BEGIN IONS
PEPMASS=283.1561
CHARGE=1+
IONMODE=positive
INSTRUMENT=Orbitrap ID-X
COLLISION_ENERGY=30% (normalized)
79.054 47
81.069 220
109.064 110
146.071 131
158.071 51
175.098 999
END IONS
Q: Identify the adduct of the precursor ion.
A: [M+H]+
Q: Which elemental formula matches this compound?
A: C16H18N4O
Q: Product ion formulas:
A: 175.098 C9H11N4+; 158.071 C9H8N3+; 146.071 C8H8N3+; 109.064 C7H9O+; 81.069 C6H9+; 79.054 C6H7+
Q: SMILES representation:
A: O=C(NCc1nncn1-c1ccccc1)C1CC12CCC2
